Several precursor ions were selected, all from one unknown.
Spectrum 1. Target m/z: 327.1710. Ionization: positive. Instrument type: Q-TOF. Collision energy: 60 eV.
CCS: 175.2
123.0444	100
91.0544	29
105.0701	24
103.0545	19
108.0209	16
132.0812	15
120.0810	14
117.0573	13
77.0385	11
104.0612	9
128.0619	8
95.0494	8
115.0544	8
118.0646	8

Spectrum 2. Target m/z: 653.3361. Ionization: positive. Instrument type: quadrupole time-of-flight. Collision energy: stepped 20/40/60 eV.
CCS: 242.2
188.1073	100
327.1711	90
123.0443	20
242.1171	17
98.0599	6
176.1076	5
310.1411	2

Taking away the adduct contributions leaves 326.1637 from 327.1710 as [M+H]+; 326.1644 from 653.3361 as [2M+H]+.
- Formula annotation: C19H22N2O3
- Fragment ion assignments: from the [2M+H]+ precursor, 327.1711 C19H23N2O3+; 242.1171 C15H16NO2+; 188.1073 C12H14NO+; 123.0443 C7H7O2+; 98.0599 C5H8NO+
- Proposed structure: CCc1occc1C(=O)NCc1ccc(CN2CCCC2=O)cc1
